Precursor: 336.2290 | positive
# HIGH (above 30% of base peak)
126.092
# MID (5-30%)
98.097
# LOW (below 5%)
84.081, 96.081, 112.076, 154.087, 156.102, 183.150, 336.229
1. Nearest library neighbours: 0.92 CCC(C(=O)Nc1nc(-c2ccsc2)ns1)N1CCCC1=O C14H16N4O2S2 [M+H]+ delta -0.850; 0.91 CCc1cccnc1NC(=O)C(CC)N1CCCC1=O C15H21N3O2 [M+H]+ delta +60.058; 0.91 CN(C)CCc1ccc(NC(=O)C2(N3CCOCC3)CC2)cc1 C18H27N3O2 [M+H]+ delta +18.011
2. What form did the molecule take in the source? [M+H]+
3. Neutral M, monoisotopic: 335.2209
4. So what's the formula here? C18H29N3O3
5. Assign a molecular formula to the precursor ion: C18H30N3O3+
6. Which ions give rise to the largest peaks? 154.087 C8H12NO2+, 126.092 C7H12NO+, 98.097 C6H12N+, 96.081 C6H10N+
7. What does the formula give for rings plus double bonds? 6
8. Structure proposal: O=C(NCC1CC1)C1CCCN(C(=O)C2(N3CCOCC3)CC2)C1
9. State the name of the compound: N-(cyclopropylmethyl)-1-[1-(morpholin-4-yl)cyclopropanecarbonyl]piperidine-3-carboxamide
10. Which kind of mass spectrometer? Bruker timsTOF Pro 2
11. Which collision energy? 40 eV
12. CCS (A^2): 179.7
